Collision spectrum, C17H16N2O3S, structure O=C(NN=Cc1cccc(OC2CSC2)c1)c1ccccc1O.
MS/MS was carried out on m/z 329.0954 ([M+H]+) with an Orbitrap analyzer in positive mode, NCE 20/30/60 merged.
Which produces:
ProductMz & INTENSITY & Ion \\
73.010 & 100 & C3H5S+ \\
329.095 & 55 & C17H17N2O3S+ \\
209.074 & 29 & C10H13N2OS+ \\
121.028 & 27 & C7H5O2+ \\
44.979 & 23 & CHS+ \\
192.048 & 12 & C10H10NOS+ \\
120.044 & 5 & C7H6NO+ \\
137.071 & 4 & C7H9N2O+ \\
